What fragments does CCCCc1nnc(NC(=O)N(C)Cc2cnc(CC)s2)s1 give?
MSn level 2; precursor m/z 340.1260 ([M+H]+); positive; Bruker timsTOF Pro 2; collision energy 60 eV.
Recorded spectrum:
<pre>
(84.082, 4%)
(86.007, 6%)
(93.058, 5%)
(99.015, 30%)
(114.038, 100%)
(126.038, 8%)
(184.055, 17%)
</pre>
CCS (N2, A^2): 189.1
